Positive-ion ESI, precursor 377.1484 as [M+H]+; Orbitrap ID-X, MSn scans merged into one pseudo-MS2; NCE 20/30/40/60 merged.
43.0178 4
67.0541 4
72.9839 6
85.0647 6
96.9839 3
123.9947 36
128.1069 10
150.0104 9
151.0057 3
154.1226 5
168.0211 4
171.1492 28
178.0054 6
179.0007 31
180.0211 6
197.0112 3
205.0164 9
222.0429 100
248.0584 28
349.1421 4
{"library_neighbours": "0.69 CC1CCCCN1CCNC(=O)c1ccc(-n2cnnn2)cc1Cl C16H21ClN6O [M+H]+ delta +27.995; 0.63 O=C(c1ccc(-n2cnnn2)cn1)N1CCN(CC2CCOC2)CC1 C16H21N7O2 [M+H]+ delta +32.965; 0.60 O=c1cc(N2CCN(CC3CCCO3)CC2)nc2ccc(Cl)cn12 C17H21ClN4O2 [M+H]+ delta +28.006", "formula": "C17H21ClN6O2", "fragments": "180.0211 C9H7ClNO+; 178.0054 C9H5ClNO+; 171.1492 C9H19N2O+; 154.1226 C9H16NO+; 150.0104 C8H5ClN+; 128.1069 C7H14NO+; 123.9947 C6H3ClN+; 85.0647 C5H9O+", "smiles": "O=C(c1cc(Cl)ccc1-n1cnnn1)N1CCN(CC2CCCO2)CC1"}
